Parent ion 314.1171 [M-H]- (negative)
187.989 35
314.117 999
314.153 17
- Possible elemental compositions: C15H22ClNO4 (+2.0 ppm), C16H18ClN5 (-2.2 ppm), C13H21N3O4S (-2.9 ppm); 24 CHNOPSFCl formulas within 5 ppm
- Formula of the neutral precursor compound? C13H21N3O4S
- Annotate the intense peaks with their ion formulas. 187.989 C5H4N2O4S-
- Structure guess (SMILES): CCN(C1CCCCC1)S(=O)(=O)c1cc(C(=O)OC)n[nH]1
- Instrument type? Orbitrap ID-X
- Energy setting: 20% (normalized)
